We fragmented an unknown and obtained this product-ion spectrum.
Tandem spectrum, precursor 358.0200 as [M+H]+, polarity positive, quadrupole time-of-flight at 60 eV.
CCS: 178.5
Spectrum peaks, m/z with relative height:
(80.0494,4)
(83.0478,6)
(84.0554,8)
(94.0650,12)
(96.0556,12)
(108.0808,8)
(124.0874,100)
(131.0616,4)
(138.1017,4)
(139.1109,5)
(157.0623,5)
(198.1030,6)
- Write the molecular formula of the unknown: C13H16BrN3O2S
- Can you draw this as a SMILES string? S(=O)(=O)(Nc1cc(C(C)(C)C)n[nH]1)c1ccc(Br)cc1
